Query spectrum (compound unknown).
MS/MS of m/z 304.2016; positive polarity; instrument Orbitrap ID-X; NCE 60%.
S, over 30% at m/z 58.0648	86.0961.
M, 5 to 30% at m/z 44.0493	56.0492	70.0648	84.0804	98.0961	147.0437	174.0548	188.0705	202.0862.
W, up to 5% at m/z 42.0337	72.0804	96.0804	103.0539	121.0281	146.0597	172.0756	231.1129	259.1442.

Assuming [M+H]+, subtracting the adduct gives 304.2016 - 1.0073 = 303.1943 Da for the neutral.
We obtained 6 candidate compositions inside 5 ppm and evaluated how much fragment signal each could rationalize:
C17H25N3O2 -1.2 ppm, 100%
C12H26ClN7 +1.7 ppm, 85%
C10H25N9S -3.4 ppm, 86%
Under C17H25N3O2, m/z 147.0437 reads as C9H7O2+; under C10H25N9S it has no valid formula.
Fragment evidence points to C17H25N3O2; deviation -1.2 ppm, 7 rings plus double bonds.
My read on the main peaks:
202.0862 C12H12NO2+, loss of C5H14N2
188.0705 C11H10NO2+, loss of C6H16N2
98.0961 C6H12N+, loss of C11H14N2O2
86.0961 C5H12N+, loss of C12H14N2O2
84.0804 C5H10N+, loss of C12H16N2O2
70.0648 C4H8N+, loss of C13H18N2O2
58.0648 C3H8N+, loss of C14H18N2O2; dimethyliminium
Here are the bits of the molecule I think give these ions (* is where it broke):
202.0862 *CCCNc1cc(=O)oc2ccccc12
188.0705 *CCNc1cc(=O)oc2ccccc12
98.0961 *CCCNCCC*
86.0961 *CCCN(C)C
Answer: C17H25N3O2, CN(C)CCCNCCCNc1cc(=O)oc2ccccc12
What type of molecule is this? Phenylpropanoids and polyketides > Coumarins and derivatives
